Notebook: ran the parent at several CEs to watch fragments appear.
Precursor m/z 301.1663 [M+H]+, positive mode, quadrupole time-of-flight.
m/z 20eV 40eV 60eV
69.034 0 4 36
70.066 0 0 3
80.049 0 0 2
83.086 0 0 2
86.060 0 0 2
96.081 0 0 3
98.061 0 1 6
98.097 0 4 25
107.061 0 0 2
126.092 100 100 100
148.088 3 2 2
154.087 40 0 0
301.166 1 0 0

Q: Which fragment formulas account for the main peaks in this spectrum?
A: 154.087 C8H12NO2+; 126.092 C7H12NO+; 98.097 C6H12N+; 69.034 C4H5O+
Q: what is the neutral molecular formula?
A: C16H20N4O2
Q: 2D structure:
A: CCC(C(=O)Nc1ccc2c(C)n[nH]c2c1)N1CCCC1=O
Q: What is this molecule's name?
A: N-(3-methyl-1H-indazol-6-yl)-2-(2-oxopyrrolidin-1-yl)butanamide
